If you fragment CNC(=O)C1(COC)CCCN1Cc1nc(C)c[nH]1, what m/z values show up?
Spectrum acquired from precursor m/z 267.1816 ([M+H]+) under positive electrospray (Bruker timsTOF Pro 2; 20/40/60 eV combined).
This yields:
82.065 | 240 (C5H8N+)
84.081 | 65 (C5H10N+)
85.065 | 32 (C5H9O+)
95.060 | 315 (C5H7N2+)
110.060 | 24 (C6H8NO+)
114.092 | 999 (C6H12NO+)
141.103 | 65 (C7H13N2O+)
173.129 | 970 (C8H17N2O2+)
185.129 | 35 (C9H17N2O2+)
267.182 | 43 (C13H23N4O2+)
CCS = 160.9
